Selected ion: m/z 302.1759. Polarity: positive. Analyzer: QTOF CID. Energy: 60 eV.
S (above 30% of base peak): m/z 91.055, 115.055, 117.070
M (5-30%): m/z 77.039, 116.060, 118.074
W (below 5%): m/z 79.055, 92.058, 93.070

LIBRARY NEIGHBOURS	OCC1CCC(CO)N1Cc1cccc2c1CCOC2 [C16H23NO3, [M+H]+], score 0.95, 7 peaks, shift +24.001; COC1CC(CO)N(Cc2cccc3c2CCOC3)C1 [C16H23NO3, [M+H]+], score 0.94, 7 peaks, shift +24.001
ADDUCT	[M+H]+
FORMULA	C18H23NO3
FRAGMENTS	117.070 C9H9+; 115.055 C9H7+; 91.055 C7H7+; 77.039 C6H5+
DIAGNOSTIC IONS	91.055 = benzyl/tropylium; 77.039 = phenyl
SMILES	O=C(NC1CC(O)C12CCOCC2)C1Cc2ccccc2C1
